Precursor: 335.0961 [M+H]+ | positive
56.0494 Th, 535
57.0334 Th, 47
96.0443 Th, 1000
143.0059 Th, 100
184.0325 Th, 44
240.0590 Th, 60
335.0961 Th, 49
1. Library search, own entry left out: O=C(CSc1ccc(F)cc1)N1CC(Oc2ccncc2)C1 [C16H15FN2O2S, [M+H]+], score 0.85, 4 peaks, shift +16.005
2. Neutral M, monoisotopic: 334.0884
3. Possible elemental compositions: C11H24Cl2N2O3S (+1.1 ppm), C17H16ClFN2O2 (+1.2 ppm), C13H14F4N4S (+3.9 ppm); 44 CHNOPSFCl formulas within 5 ppm
4. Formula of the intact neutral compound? C17H16ClFN2O2
5. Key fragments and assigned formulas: 143.0059 C7H5ClF+, 96.0443 C5H6NO+, 56.0494 C3H6N+
6. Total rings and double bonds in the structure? 10
7. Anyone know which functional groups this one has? amide, benzene ring, pyridine, aryl fluoride, aryl chloride
8. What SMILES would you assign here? O=C(CCc1ccc(F)c(Cl)c1)N1CC(Oc2ccncc2)C1
9. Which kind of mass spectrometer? Orbitrap ID-X
10. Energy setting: NCE 30%
